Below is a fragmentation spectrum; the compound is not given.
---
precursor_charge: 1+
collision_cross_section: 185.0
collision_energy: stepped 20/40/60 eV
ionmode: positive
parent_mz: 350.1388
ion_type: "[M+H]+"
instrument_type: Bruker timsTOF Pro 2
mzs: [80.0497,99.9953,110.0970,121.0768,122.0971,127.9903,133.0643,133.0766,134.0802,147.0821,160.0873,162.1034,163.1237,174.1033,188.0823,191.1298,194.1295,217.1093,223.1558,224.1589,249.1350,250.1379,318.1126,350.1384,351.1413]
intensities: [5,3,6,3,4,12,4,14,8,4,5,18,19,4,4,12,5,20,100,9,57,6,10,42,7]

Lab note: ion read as [M+H]+, so M = 350.1388 - 1.0073 = 349.1315 Da.
72 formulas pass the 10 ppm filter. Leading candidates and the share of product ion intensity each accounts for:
C14H19N7O2S -1.6 ppm, 95%
C16H20ClN5O2 +2.8 ppm, 95%
C15H20N5O3P +3.3 ppm, 95%
In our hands C16H20ClN5O2 and C14H19N7O2S covered the product ions equally; we went with C16H20ClN5O2 (+2.8 ppm, RDBE 9).
Peak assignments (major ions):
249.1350 C12H17N4O2+, loss of C4H4ClN
223.1558 C11H19N4O+, loss of C5H2ClNO
217.1093 C11H13N4O+, loss of C5H8ClNO
191.1298 C10H15N4+, loss of C6H6ClNO2
163.1237 C10H15N2+, loss of C6H6ClN3O2
162.1034 C9H12N3+, loss of C7H9ClN2O2
133.0766 C8H9N2+, loss of C8H12ClN3O2
Annotation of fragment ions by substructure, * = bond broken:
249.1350 *C(=O)N1CC(c2nc(COC)n[nH]2)C(C2CC2)C1
223.1558 *N1CC(c2nc(COC)n[nH]2)C(C2CC2)C1
217.1093 *Cc1n[nH]c(C2CN(C(*)=O)CC2C2CC2)n1
191.1298 *Cc1n[nH]c(C2CN(*)CC2C2CC2)n1
Confirmed: COCc1n[nH]c(C2CN(C(=O)c3cc(Cl)c[nH]3)CC2C2CC2)n1 (C16H20ClN5O2).
